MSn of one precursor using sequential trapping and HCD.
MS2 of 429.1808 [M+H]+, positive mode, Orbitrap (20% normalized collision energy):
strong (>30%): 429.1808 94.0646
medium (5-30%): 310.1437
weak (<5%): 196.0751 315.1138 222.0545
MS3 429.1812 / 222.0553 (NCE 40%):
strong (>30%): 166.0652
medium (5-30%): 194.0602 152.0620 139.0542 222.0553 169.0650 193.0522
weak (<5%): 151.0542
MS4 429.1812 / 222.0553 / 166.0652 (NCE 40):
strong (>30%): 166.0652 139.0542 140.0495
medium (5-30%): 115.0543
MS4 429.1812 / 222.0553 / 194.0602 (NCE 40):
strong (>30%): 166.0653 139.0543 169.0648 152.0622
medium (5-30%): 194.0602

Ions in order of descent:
C26H25N2O4+, minus C12H17NO2 gives C14H8NO2+, minus C2O2 gives C12H8N+
C26H25N2O4+, minus C12H17NO2 gives C14H8NO2+, minus CO gives C13H8NO+
1. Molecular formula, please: C26H24N2O4
2. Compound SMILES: c1(NC(=O)Nc2ccc(-c3ccc(C(=O)C4CCCC4C(=O)O)cc3)cc2)ccccc1
